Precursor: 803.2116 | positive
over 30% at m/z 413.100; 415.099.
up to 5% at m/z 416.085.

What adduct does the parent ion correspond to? [2M+Na]+. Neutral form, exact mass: 390.1095. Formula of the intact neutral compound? C18H19ClN4O4. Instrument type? Bruker timsTOF Pro 2. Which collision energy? 40 eV. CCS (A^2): 266.0.
